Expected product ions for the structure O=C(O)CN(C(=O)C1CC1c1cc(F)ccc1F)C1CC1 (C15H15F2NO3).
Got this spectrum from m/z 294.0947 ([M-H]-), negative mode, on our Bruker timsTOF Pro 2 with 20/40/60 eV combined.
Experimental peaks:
93.0140 232 C6H2F-
113.0215 183 C6H3F2-
127.0369 137 C7H5F2-
132.0382 136 C9H5F-
133.0456 110 C9H6F-
145.0456 125 C10H6F-
158.0411 145
173.0772 392
179.0312 337 C10H5F2O-
230.0983 576 C14H13FNO-
250.1048 301 C14H14F2NO-
294.0945 999 C15H14F2NO3-
CCS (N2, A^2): 167.3
